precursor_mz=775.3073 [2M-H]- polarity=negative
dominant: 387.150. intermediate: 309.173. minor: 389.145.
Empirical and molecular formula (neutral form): C19H24N4O3S. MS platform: Bruker timsTOF Pro 2. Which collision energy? stepped 20/40/60 eV. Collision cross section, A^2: 268.9.
